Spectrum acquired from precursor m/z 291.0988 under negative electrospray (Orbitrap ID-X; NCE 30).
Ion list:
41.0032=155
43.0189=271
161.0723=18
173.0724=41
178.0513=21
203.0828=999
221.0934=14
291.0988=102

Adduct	[M-H]-
Candidate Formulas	C10H12F4N6 (+0.4 ppm), C13H22FO2PS (-0.5 ppm), C14H16N2O5 (+0.5 ppm), C9H17ClN6O3 (+3.5 ppm); 19 CHNOPSFCl formulas within 5 ppm
Formula	C14H16N2O5
Smiles	c1cc(NC(C)=O)ccc1C(=O)N1CCOC(C(=O)O)C1
